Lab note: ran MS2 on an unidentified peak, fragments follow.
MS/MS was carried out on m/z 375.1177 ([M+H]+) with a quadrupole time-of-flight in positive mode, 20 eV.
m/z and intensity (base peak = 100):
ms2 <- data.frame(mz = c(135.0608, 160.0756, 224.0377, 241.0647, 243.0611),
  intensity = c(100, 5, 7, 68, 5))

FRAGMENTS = 224.0377 C10H10NO3S+; 160.0756 C10H10NO+; 135.0608 C9H8F+
FORMULA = C19H19FN2O3S
SMILES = NS(=O)(=O)c1cc(C(=O)NC2CCc3cc(F)ccc32)cc2c1CCC2
NAME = N-(5-fluoro-2,3-dihydro-1H-inden-1-yl)-7-sulfamoyl-2,3-dihydro-1H-indene-5-carboxamide
